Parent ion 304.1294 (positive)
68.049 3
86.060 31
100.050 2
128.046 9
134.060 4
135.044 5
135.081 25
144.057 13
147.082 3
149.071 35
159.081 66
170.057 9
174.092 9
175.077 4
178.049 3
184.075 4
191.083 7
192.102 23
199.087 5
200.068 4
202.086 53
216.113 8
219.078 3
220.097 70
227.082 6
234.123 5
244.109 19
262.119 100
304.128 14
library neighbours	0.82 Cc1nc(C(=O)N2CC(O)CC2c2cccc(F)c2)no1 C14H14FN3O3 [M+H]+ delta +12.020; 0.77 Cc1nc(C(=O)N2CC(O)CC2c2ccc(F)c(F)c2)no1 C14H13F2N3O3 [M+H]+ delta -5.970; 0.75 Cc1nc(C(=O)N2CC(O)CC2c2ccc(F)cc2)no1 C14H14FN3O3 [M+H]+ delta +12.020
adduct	[M+H]+
neutral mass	303.1219
candidate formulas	C15H17N3O4 (+0.7 ppm), C12H21ClF3NO2 (+2.7 ppm), C9H18N7O3P (+4.1 ppm), C16H18FN3S (+5.2 ppm), C13H16F3N3O2 (+8.8 ppm); 37 CHNOPSFCl formulas within 10 ppm
formula	C15H17N3O4
precursor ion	C15H18N3O4+
fragments	262.119 C13H16N3O3+, 244.109 C13H14N3O2+, 220.097 C12H14NO3+, 202.086 C12H12NO2+, 192.102 C11H14NO2+, 159.081 C11H11O+, 135.081 C9H11O+, 86.060 C4H8NO+
smiles	COc1cccc(C2CC(O)CN2C(=O)c2noc(C)n2)c1
instrument	Bruker timsTOF Pro 2
collision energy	20 eV
ccs	169.0
